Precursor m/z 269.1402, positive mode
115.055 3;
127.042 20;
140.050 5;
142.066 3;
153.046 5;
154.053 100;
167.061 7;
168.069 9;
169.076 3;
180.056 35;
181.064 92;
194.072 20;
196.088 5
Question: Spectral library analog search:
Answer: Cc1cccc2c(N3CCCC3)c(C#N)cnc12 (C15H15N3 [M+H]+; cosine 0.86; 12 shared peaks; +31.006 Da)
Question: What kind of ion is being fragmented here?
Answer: [M+H]+
Question: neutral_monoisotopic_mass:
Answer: 268.1324
Question: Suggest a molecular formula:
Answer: C15H16N4O
Question: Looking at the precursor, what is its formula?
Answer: C15H17N4O+
Question: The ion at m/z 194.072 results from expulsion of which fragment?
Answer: C3H9NO
Question: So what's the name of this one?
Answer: 2-[(3-cyano-8-methylquinolin-4-yl)amino]-N,N-dimethylacetamide
Question: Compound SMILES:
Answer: c12ncc(C#N)c(NCC(=O)N(C)C)c1cccc2C
Question: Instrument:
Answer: Bruker timsTOF Pro 2
Question: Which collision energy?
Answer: 60 eV
Question: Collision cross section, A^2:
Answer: 163.6
